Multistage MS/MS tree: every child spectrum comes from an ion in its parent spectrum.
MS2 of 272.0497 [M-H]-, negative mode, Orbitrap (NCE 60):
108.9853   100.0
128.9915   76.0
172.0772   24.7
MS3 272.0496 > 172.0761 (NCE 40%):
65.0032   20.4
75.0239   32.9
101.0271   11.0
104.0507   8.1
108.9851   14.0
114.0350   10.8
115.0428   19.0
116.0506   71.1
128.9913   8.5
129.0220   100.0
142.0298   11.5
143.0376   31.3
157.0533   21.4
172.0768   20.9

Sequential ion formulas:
C12H12ClFNO3- -(CH2ClFO2)-> C11H10NO-
formula: C12H13ClFNO3
smiles: CCC(C(=O)O)N(C)C(=O)c1ccc(Cl)c(F)c1
